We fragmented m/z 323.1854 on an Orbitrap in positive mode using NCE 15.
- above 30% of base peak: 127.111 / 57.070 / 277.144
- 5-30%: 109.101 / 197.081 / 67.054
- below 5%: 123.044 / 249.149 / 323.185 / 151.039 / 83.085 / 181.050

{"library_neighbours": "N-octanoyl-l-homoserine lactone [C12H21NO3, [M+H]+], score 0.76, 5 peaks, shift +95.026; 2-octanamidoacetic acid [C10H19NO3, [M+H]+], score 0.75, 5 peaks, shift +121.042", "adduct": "[M+H]+", "candidate_formulas": "C18H26O5 (+0.3 ppm), C9H20F2N10O (-2.6 ppm), C13H27ClN4O3 (+3.0 ppm), C19H22N4O (-3.8 ppm); 14 CHNOPSFCl formulas within 5 ppm", "formula": "C18H26O5", "fragments": "277.144 C16H21O4+, 127.111 C8H15O+, 57.070 C4H9+", "class": "Organic oxygen compounds > Organooxygen compounds > Carbonyl compounds", "name": "Cytosporone b", "smiles": "CCCCCCCC(=O)c1c(O)cc(O)cc1CC(=O)OCC", "main_family": "Diaporthaceae"}
